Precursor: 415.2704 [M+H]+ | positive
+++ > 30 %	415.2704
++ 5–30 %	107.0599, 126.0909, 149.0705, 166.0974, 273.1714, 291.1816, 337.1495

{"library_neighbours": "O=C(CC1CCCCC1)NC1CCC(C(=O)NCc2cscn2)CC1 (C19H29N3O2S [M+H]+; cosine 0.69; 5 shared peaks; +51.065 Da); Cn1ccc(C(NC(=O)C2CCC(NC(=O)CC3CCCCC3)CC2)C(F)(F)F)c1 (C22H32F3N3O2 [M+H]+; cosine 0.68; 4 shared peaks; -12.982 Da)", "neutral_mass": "414.2631", "candidate_formulas": "C23H34N4O3 (+0.1 ppm), C20H38ClF3N2O (+1.6 ppm), C13H35FN10O2S (-4.3 ppm), C16H39FN6OS2 (+4.9 ppm); 28 CHNOPSFCl formulas within 5 ppm", "formula": "C23H34N4O3", "rdbe": "9", "smiles": "CC(=O)Nc1ccc(CNC(=O)C2CCC(NC(=O)CC3CCCCC3)CC2)cn1", "instrument": "Orbitrap ID-X", "collision_energy": "NCE 20%"}
